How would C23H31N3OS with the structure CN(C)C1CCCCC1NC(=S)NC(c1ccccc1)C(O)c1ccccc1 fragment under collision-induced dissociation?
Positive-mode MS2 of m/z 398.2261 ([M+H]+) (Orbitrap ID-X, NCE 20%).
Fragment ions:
398.2260 = 100, 353.1679 = 74, 143.1538 = 70, 185.1105 = 62, 335.1577 = 16, 364.2383 = 11, 157.0791 = 11, 126.1270 = 7
